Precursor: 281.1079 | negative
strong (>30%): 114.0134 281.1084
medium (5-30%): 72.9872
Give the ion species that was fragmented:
[M-H]-
Give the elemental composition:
C12H18N4O2S
What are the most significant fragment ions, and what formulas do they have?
114.0134 C3H4N3S-
Name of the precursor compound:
rac-3-[(1R,5R,6S)-3-(hydroxymethyl)bicyclo[3.2.0]heptan-6-yl]-1-(5-methyl-1,3,4-thiadiazol-2-yl)urea
What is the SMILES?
n1nc(C)sc1NC(=O)NC1CC2CC(CO)CC21
Instrument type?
Bruker timsTOF Pro 2
Which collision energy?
stepped 20/40/60 eV
Collision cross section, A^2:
167.5
